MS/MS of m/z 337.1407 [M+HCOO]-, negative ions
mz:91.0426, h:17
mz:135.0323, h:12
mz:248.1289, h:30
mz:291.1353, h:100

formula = C15H20N2O4
rdbe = 7
smiles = COC1CCCCC1OC(=O)c1cccc(NC(N)=O)c1
instrument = Bruker timsTOF Pro 2
collision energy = stepped 20/40/60 eV
ccs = 244.4
